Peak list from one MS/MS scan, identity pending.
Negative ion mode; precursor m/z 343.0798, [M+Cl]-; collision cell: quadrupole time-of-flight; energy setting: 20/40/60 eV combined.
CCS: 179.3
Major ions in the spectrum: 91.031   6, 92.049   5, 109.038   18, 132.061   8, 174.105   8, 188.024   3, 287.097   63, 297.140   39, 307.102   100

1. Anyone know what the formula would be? C14H17FN4OS
2. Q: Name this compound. N-{[(2S,4S)-4-fluoro-1-[(1,3-thiazol-2-yl)methyl]pyrrolidin-2-yl]methyl}-1H-pyrrole-2-carboxamide
3. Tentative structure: C1C(F)CC(CNC(=O)c2ccc[nH]2)N1Cc1nccs1
